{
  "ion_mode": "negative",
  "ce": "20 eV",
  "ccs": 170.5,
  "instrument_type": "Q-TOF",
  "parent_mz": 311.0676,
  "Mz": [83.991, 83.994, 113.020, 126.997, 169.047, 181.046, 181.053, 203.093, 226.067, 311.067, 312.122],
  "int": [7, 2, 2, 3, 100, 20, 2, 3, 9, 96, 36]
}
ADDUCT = [M-H]-
FORMULA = C14H14F2N2O2S
SMILES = N(CC(CO)Cc1ccc(F)c(F)c1)C(=O)c1cscn1
NAME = N-{2-[(3,4-difluorophenyl)methyl]-3-hydroxypropyl}-1,3-thiazole-4-carboxamide
